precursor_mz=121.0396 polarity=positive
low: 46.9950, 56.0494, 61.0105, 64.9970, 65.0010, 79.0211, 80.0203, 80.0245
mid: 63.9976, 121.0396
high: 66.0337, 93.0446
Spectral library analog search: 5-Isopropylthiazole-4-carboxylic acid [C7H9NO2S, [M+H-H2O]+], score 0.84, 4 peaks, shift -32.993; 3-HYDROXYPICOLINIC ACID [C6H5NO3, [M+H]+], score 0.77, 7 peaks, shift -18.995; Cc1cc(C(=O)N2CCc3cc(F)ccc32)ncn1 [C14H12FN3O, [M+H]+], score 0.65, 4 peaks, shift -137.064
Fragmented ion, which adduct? [M+H-H2O]+
Formula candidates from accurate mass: C6H6N2O2 (-0.3 ppm)
Neutral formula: C6H6N2O2
Parent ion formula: C6H5N2O+
Peak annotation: 93.0446 C5H5N2+
To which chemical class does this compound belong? Azoles / Imidazoles
Annotated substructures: carboxylic acid; imidazole
Proposed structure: O=C(O)C=Cc1cnc[nH]1
Name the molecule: urocanic acid
MS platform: Orbitrap ID-X
Energy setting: 45% (normalized)
